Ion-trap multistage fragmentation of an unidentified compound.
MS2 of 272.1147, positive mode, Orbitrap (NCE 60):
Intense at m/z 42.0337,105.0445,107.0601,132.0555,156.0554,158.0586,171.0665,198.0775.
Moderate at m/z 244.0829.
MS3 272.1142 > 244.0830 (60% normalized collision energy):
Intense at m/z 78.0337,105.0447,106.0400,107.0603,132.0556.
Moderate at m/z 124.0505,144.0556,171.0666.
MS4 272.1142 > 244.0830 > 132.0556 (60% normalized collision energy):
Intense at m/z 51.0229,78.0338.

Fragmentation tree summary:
C13H14N5O2+ -(C2H4)-> C11H10N5O2+
Adduct	[M+H]+
Formula	C13H13N5O2
Smiles	CCn1ncc(-c2ccnc3cc(C(=O)O)nn23)c1C
